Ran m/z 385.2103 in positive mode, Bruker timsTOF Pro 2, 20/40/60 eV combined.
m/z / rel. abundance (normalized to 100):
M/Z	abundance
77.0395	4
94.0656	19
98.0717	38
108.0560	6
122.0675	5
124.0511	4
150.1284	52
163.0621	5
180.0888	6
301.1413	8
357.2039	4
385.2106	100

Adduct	[M+H]+
Formula	C18H24N8O2
Groups	amide; pyrazole
Smiles	CC(C)Cn1nnc2c1CC(c1nc(CC(=O)Nc3ccn(C)n3)no1)CC2
